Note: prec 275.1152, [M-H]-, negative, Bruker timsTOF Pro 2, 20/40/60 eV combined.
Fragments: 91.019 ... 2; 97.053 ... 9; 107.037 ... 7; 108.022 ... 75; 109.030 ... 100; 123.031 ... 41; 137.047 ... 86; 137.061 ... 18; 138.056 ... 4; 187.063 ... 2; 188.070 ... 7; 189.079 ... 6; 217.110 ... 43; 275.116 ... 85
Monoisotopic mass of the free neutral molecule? 276.1222
Deduce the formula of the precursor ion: C13H15N4O3-
Main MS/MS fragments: 137.047 C5H5N4O-, 109.030 C6H5O2-, 108.022 C4H2N3O-
Write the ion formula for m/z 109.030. C6H5O2-
Which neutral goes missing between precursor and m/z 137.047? C8H10O2
So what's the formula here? C13H16N4O3
Unsaturation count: 8
Which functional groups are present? amide, benzene ring
Connectivity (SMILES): CCOc1ccccc1OCC(=O)Nc1n[nH]c(C)n1
